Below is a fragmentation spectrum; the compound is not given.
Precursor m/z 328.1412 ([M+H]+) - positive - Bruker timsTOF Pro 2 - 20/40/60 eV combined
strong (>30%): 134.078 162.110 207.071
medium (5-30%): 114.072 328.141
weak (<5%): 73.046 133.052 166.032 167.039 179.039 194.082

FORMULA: C14H19F2N5S
SMILES: Cn1ncc2c(SCCCN3CCC(F)(F)CC3)ncnc21
